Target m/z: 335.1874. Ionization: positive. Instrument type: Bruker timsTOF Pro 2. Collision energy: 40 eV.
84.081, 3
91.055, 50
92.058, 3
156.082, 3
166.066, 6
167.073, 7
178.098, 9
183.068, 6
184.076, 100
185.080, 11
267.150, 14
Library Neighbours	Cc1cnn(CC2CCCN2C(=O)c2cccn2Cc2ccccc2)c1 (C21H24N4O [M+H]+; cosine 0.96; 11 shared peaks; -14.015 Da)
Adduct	[M+H]+
Neutral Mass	334.1794
Formula	C20H22N4O
Precursor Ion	C20H23N4O+
Fragments	267.150 C17H19N2O+; 184.076 C12H10NO+; 91.055 C7H7+
Smiles	O=C(c1cccn1Cc1ccccc1)N1CCCC1Cn1cccn1
Name	1-{[1-(1-benzyl-1H-pyrrole-2-carbonyl)pyrrolidin-2-yl]methyl}-1H-pyrazole
